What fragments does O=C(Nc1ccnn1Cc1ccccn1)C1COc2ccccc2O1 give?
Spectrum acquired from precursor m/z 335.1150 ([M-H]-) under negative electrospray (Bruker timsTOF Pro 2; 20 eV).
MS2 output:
mz  I
93.034  7
121.029  57
149.024  86
225.078  2
335.115  100
